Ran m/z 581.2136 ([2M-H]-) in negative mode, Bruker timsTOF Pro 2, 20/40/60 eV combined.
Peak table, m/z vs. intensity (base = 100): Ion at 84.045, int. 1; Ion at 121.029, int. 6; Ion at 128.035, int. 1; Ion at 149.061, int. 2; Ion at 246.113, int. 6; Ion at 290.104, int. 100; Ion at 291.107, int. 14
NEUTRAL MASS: 291.1107
FORMULA: C15H17NO5
PRECURSOR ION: C30H33N2O10-
RDBE: 8
SMILES: C1(C(=O)O)CC1C(=O)NCCc1ccc2c(c1)OCCO2
